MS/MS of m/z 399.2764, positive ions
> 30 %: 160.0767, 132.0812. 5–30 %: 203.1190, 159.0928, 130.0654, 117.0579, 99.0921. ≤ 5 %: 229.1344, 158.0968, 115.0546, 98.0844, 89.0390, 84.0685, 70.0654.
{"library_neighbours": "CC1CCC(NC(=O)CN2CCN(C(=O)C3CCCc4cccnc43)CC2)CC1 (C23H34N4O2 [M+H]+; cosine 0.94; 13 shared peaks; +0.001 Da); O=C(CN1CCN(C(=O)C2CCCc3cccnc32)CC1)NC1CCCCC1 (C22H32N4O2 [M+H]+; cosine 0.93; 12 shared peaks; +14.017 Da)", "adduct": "[M+H]+", "formula": "C23H34N4O2", "smiles": "CN(C(=O)CN1CCN(C(=O)C2CCCc3cccnc32)CC1)C1CCCCC1", "instrument": "Bruker timsTOF Pro 2", "collision_energy": "60 eV", "ccs": "199.1"}
